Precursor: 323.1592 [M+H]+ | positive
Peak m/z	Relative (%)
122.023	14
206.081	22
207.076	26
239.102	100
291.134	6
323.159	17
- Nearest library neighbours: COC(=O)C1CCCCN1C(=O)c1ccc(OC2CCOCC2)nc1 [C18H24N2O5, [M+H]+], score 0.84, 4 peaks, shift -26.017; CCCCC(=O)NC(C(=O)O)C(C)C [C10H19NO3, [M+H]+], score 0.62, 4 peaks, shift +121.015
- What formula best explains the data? C16H22N2O5
- Interpreted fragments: 291.134 C15H19N2O4+; 239.102 C11H15N2O4+; 207.076 C10H11N2O3+; 206.081 C11H12NO3+; 122.023 C6H4NO2+
- Give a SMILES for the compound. COC(=O)CCCNC(=O)c1ccnc(OC2CCOCC2)c1
- Which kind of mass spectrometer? Orbitrap ID-X
- Collision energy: 15% (normalized)
